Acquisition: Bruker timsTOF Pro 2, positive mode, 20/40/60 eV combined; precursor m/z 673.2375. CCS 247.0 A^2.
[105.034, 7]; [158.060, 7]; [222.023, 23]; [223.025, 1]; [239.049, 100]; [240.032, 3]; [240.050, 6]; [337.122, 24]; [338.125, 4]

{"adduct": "[2M+H]+", "formula": "C16H20N2O4S", "precursor_ion": "C32H41N4O8S2+", "smiles": "Cc1nc(S(=O)(=O)NC2(C)CCOCC2)c(-c2ccccc2)o1"}
